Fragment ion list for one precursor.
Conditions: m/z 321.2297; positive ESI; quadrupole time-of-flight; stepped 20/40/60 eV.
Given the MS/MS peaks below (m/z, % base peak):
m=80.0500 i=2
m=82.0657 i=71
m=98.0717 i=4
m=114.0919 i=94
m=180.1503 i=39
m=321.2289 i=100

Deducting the [M+H]+ adduct from the precursor gives 321.2297 - 1.0073 = 320.2224 Da.
Searched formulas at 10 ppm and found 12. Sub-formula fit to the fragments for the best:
C10H28N10S +1.6 ppm, 100%
C17H28N4O2 +3.7 ppm, 100%
C12H26F2N8 -7.6 ppm, 100%
C10H25FN10O +8.6 ppm, 100%
Both C17H28N4O2 and C10H28N10S account for the product ions equally. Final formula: C17H28N4O2 (+3.7 ppm, RDBE 6).
Explaining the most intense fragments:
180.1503 C10H18N3+, loss of C7H11NO2
114.0919 C6H12NO+, loss of C11H17N3O
98.0717 C4H8N3+, loss of C13H21NO2
82.0657 C5H8N+, loss of C12H21N3O2
Portions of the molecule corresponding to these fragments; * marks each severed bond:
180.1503 *Nc1cc(C2CCCCC2)nn1C
114.0919 *C1CC(OC)CN1C
98.0717 *Nc1cc(*)nn1C
82.0657 *C1CC(*)N(C)C1
What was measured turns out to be COC1CC(C(=O)Nc2cc(C3CCCCC3)nn2C)N(C)C1, i.e. C17H28N4O2.
Spatial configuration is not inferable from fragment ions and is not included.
